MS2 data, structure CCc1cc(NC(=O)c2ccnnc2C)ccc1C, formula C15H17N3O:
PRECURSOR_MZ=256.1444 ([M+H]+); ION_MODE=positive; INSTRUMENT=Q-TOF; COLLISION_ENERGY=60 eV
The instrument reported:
66.0344 20
67.0425 21
68.0498 15
77.0394 22
91.0546 65
93.0453 99
94.0529 100
95.0606 78
103.0550 20
106.0654 37
111.0558 16
120.0813 49
